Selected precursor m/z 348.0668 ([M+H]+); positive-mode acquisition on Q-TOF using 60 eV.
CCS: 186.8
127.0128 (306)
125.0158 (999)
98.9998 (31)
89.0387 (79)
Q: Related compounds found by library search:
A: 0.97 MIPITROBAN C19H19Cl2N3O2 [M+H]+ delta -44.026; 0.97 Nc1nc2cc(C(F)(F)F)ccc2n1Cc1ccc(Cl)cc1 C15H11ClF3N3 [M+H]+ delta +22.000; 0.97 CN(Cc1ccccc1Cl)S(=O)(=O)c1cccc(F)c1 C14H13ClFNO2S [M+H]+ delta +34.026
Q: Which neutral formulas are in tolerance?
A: C17H15Cl2N3O (+0.9 ppm), C18H12F3NOS (+1.0 ppm), C11H16ClF2NO7 (+3.4 ppm), C13H7F2N7O3 (+4.8 ppm), C18H18ClNS2 (+7.5 ppm); 103 CHNOPSFCl formulas within 10 ppm
Q: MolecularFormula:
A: C17H15Cl2N3O
Q: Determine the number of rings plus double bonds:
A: 11
Q: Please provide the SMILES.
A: CN(Cc1ccc(Cl)cc1)Cc1nnc(-c2ccc(Cl)cc2)o1
